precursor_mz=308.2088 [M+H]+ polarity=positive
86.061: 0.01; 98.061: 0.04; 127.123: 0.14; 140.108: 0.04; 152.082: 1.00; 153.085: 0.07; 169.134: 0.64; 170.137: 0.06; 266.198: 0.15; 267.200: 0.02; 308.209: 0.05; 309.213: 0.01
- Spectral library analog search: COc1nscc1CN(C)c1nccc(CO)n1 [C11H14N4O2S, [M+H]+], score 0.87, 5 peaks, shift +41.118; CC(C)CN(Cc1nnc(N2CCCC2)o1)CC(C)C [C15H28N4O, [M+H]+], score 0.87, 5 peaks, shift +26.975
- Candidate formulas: C15H25N5O2 (+2.3 ppm), C14H30ClN3O2 (-3.7 ppm), C15H33NOS2 (+3.8 ppm), C10H26ClN9 (+5.1 ppm), C12H29N5O2S (-8.7 ppm); 9 CHNOPSFCl formulas within 10 ppm
- Formula: C15H25N5O2
- Precursor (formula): C15H26N5O2+
- Give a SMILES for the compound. CC(=O)N1CCN(Cc2nnc(N3CCCC3)o2)CC1(C)C
- Instrument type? Bruker timsTOF Pro 2
- Which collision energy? 20 eV
- CCS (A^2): 179.0
